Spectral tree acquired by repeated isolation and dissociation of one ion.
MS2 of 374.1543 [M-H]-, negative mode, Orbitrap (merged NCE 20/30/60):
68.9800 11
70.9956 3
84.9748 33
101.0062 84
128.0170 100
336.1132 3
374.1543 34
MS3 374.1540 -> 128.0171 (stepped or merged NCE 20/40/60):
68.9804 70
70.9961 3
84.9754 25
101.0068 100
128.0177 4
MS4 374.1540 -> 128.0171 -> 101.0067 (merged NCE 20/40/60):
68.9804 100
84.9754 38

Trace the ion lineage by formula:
C19H24N3O3S- -(C14H18N2O2)-> C5H6NOS- -(CHN)-> C4H5OS-
{"formula": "C19H25N3O3S", "smiles": "CCCN(CCC)C(=O)c1ccc(NC(=O)c2scnc2COC)cc1"}
